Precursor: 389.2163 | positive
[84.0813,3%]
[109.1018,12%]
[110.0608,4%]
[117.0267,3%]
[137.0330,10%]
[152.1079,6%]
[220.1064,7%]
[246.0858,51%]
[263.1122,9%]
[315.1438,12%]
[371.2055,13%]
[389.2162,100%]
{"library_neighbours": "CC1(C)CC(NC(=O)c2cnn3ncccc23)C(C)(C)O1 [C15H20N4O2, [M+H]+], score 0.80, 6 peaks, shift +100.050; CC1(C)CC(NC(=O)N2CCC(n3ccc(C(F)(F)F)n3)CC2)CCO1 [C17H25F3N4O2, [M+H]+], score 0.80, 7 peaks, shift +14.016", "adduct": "[M+H]+", "neutral_mass": "388.2086", "formula": "C18H27F3N4O2", "fragments": "371.2055 C18H26F3N4O+; 315.1438 C14H18F3N4O+; 263.1122 C10H14F3N4O+; 246.0858 C10H11F3N3O+; 220.1064 C9H13F3N3+; 137.0330 C4H4F3N2+; 109.1018 C8H13+", "smiles": "CC1(C)CC(NC(=O)N2CCC(n3ccc(C(F)(F)F)n3)CC2)C(C)(C)O1", "name": "N-(2,2,5,5-tetramethyloxolan-3-yl)-4-[3-(trifluoromethyl)-1H-pyrazol-1-yl]piperidine-1-carboxamide", "instrument": "Bruker timsTOF Pro 2", "collision_energy": "stepped 20/40/60 eV", "ccs": "184.0"}
